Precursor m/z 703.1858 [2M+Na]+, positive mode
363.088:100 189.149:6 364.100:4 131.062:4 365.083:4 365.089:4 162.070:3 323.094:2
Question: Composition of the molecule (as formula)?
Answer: C16H18ClFN2O3
Question: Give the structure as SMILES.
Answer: O=C1CCCN1c1ccc(Cl)c(C(=O)N2CC(F)CC2CO)c1
Question: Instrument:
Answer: Bruker timsTOF Pro 2
Question: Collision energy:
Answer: 60 eV
Question: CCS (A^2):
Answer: 293.4
